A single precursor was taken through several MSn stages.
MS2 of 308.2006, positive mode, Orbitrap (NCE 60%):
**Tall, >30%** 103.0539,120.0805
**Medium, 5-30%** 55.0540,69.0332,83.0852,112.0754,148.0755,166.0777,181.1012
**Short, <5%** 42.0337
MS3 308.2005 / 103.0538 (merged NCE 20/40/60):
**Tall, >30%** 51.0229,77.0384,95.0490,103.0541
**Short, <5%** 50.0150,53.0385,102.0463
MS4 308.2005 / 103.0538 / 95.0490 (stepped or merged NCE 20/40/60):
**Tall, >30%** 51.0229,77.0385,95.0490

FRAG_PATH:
C21H26NO+, minus C13H19NO gives C8H7+
- What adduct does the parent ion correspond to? [M+H]+
- Formula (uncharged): C21H25NO
- What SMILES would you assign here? CC(C(=O)NC1CCCCC1)(c1ccccc1)c1ccccc1
